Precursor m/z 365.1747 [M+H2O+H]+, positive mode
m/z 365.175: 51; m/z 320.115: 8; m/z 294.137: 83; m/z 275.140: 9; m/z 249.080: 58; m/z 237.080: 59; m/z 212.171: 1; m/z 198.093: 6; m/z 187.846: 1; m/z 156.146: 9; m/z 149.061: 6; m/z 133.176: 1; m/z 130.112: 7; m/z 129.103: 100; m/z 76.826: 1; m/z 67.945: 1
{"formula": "C16H22N6OS", "precursor_ion": "C16H25N6O2S+", "fragments": "249.080 C11H13N4OS+; 237.080 C10H13N4OS+; 129.103 C6H13N2O+", "smiles": "c1(C2CC2)nsc(NCC2CC(=O)N(C)C2c2cnn(C)c2C)n1", "instrument": "Bruker timsTOF Pro 2", "collision_energy": "20 eV", "ccs": "183.9"}
